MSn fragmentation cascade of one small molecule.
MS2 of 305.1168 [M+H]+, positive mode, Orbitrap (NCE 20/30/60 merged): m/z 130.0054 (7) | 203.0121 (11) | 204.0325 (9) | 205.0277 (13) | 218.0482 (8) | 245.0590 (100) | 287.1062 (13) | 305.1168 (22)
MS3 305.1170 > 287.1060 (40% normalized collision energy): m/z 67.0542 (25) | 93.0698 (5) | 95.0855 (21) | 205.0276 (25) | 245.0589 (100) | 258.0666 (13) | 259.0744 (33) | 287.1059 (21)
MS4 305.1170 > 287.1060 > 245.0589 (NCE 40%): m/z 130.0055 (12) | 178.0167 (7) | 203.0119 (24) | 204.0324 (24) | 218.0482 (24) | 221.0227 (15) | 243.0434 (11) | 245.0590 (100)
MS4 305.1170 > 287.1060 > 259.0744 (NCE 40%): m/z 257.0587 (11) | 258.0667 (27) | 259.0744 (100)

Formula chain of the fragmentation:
C15H18ClN4O+ -(H2O)-> C15H16ClN4+ -(C3H6)-> C12H10ClN4+
C15H18ClN4O+ -(H2O)-> C15H16ClN4+ -(C2H4)-> C13H12ClN4+
{"formula": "C15H17ClN4O", "smiles": "CC(O)CC1CCCN1c1nc2cc(Cl)ccn2c1C#N"}
